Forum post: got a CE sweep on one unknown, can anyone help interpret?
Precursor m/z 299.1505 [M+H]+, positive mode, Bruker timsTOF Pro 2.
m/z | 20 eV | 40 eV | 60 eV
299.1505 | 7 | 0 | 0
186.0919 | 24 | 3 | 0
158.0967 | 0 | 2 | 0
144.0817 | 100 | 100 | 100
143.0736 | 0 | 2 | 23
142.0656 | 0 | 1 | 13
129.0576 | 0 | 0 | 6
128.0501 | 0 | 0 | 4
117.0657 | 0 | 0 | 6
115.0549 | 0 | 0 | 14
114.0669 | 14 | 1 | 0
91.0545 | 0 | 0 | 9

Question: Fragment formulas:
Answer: 186.0919 C12H12NO+; 144.0817 C10H10N+; 143.0736 C10H9N+; 142.0656 C10H8N+; 115.0549 C9H7+; 114.0669 C4H8N3O+
Question: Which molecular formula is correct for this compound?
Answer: C16H18N4O2
Question: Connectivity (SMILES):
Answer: Cc1cccc2c(CCC(=O)NC(C)c3ncon3)c[nH]c12
